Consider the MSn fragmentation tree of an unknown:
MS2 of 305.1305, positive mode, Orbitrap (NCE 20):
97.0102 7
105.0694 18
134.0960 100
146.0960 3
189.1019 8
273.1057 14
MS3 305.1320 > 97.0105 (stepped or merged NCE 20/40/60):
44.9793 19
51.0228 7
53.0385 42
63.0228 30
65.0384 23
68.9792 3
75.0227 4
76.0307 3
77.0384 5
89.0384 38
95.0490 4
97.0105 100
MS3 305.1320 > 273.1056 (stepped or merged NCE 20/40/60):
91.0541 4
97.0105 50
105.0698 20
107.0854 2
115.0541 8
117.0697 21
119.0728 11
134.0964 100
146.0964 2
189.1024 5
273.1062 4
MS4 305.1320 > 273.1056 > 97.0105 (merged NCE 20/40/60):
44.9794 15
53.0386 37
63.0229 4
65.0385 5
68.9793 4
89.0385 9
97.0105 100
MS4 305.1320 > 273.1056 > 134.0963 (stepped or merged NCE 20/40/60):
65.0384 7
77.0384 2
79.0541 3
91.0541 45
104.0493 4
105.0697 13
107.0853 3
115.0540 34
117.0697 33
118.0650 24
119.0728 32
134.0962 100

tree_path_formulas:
C16H21N2O2S+ -(C11H16N2O2)-> C5H5S+
C16H21N2O2S+ -(CH4O)-> C15H17N2OS+ -(C10H12N2O)-> C5H5S+
C16H21N2O2S+ -(CH4O)-> C15H17N2OS+ -(C6H5NOS)-> C9H12N+
- Name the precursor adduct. [M+H]+
- Which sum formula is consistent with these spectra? C16H20N2O2S
- Which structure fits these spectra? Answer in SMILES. COC(CNC(=O)NCc1cccs1)c1ccccc1C
